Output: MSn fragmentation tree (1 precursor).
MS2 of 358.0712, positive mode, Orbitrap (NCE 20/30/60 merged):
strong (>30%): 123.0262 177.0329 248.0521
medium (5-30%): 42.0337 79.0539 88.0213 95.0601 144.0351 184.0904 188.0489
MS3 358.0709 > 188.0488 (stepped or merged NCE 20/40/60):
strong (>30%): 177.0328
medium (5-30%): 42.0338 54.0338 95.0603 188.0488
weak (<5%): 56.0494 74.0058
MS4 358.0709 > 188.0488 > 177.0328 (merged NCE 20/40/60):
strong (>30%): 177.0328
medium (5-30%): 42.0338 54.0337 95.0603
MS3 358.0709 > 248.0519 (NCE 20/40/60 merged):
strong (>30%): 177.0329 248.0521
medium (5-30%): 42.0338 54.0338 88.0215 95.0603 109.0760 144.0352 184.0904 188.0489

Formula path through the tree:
C14H20N3O2S3+ -(C8H10S2)-> C6H10N3O2S+
C14H20N3O2S3+ -(C6H6S)-> C8H14N3O2S2+
{"adduct": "[M+H]+", "formula": "C14H19N3O2S3", "smiles": "Cc1nc(S(=O)(=O)N2CCSC(c3cccs3)CC2)cn1C"}
